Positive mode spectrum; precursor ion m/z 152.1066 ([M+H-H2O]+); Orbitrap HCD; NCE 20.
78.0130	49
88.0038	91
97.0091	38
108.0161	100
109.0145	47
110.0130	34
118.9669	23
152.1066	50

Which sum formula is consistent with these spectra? C9H15NO2
